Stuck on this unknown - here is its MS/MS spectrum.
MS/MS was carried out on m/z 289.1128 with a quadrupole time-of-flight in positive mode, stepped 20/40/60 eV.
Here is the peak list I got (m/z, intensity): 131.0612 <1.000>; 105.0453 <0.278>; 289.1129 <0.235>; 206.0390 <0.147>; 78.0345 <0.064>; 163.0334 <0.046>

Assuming [M+H]+, subtracting the adduct gives 289.1128 - 1.0073 = 288.1055 Da for the neutral.
Entry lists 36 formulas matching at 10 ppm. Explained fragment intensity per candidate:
C14H16N4OS +3.6 ppm, 100%
C12H18FN2O3P +5.6 ppm, 100%
C11H14F2N4O3 +7.4 ppm, 100%
C16H17ClN2O +9.0 ppm, 100%
C15H17N2O2P +9.6 ppm, 100%
Explained-intensity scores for C14H16N4OS and C11H14F2N4O3 are indistinguishable; the molecular formula is C14H16N4OS (+3.6 ppm, RDBE 9).
The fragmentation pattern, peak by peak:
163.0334 C8H7N2S+, loss of C6H10N2O
131.0612 C8H7N2+, loss of C6H10N2OS
105.0453 C6H5N2+, loss of C8H12N2OS
Solution: 2-tert-butyl-5-[({imidazo[1,2-a]pyridin-2-yl}methyl)sulfanyl]-1,3,4-oxadiazole (C14H16N4OS), SMILES CC(C)(C)c1nnc(SCc2cn3ccccc3n2)o1.
